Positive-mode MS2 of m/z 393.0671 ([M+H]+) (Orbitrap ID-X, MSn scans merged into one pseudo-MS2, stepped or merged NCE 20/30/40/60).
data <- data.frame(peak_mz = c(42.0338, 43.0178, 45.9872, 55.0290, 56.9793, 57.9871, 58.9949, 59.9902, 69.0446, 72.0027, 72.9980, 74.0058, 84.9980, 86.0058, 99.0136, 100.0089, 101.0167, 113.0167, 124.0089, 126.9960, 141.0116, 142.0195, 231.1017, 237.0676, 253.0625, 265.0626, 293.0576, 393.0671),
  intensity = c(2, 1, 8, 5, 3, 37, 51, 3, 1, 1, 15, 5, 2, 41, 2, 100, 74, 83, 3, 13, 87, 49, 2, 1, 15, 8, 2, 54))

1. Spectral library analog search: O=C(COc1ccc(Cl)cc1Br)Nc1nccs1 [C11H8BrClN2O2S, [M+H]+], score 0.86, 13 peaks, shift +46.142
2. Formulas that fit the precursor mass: C18H17ClN2O4S (+0.2 ppm), C24H9FN2O3 (+0.3 ppm), C20H8N8S (+1.4 ppm), C13H18Cl2N6O2S (+2.4 ppm); 109 CHNOPSFCl formulas within 5 ppm
3. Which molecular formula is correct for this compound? C18H17ClN2O4S
4. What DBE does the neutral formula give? 11
5. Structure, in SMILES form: CCCCc1cc(=O)oc2cc(OCC(=O)Nc3nccs3)c(Cl)cc12
